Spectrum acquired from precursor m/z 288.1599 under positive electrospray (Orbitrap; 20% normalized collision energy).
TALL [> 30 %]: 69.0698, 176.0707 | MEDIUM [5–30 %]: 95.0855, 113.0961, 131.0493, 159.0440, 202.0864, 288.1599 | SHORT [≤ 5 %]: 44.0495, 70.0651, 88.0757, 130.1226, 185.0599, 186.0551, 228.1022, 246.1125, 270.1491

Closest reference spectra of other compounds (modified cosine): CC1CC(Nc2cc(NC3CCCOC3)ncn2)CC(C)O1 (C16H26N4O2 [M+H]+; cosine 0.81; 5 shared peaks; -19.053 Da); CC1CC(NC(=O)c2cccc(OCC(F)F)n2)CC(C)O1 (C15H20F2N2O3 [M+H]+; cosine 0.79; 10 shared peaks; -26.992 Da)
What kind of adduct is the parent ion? [M+H]+
Formula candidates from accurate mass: C8H23FN5O3P (+1.3 ppm), C17H21NO3 (+1.7 ppm), C14H22FNO4 (-2.3 ppm), C15H23F2NS (+2.4 ppm), C12H22ClN5O (+4.7 ppm); 10 CHNOPSFCl formulas within 5 ppm
Which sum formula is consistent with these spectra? C17H21NO3
Which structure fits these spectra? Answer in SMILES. CC1CC(NC(=O)Cc2coc3ccccc23)CC(C)O1
